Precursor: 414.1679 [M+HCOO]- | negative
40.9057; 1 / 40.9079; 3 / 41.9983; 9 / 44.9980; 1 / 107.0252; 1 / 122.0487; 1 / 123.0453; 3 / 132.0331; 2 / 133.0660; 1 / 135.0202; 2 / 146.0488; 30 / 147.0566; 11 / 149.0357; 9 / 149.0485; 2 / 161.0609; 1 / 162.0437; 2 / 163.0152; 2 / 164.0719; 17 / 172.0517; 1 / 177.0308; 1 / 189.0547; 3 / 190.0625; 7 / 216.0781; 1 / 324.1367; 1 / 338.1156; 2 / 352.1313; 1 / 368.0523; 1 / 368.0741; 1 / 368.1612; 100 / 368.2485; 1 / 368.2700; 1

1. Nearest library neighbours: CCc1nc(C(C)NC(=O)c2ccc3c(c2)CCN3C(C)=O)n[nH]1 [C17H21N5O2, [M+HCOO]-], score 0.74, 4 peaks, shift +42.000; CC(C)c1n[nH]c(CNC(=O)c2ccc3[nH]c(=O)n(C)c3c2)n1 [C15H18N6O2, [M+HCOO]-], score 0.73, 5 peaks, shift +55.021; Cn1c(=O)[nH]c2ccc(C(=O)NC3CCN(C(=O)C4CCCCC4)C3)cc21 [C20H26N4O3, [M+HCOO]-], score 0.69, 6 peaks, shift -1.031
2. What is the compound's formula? C20H23N3O4
3. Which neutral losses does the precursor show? CH2O2 (formic acid from the adduct) to 368.1612
4. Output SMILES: COc1cc(C)c(C(C)NC(=O)c2ccc3[nH]c(=O)n(C)c3c2)cc1OC
5. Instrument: Orbitrap ID-X
6. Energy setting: merged NCE 15/20/60
